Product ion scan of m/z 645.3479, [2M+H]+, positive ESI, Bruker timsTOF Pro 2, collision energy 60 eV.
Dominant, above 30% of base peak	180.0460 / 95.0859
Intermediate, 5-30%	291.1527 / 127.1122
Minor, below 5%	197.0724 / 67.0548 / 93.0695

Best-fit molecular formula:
C17H23FN2O3
Assign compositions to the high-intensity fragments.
197.0724 C9H10FN2O2+; 180.0460 C9H7FNO2+; 127.1122 C8H15O+; 95.0859 C7H11+; 67.0548 C5H7+
Output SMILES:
COC1(C)CC(NC(=O)c2ccc(F)c(NC(C)=O)c2)C1(C)C
Identified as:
3-acetamido-4-fluoro-N-(3-methoxy-2,2,3-trimethylcyclobutyl)benzamide
